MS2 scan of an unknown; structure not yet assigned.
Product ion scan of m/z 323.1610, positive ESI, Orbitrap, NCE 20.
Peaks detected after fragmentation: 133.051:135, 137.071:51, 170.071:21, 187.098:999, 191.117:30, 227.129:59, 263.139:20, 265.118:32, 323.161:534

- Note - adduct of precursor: [M+H]+
- Neutral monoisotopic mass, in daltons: 322.1542
- Proposed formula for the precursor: C17H19N6O+
- What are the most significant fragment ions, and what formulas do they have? 265.118 C14H13N6+, 187.098 C10H11N4+, 137.071 C7H9N2O+, 133.051 C6H5N4+
- Looking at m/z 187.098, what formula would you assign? C10H11N4+
- Which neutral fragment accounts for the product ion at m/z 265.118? C3H6O
- Which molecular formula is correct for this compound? C17H18N6O
- Rings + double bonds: 12
- Which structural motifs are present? nitrile; pyrrolidine
- Name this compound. 3-(3-{[(6-cyclopropylpyridazin-3-yl)oxy]methyl}pyrrolidin-1-yl)pyrazine-2-carbonitrile
- Suggested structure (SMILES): N#Cc1nccnc1N1CCC(COc2ccc(C3CC3)nn2)C1
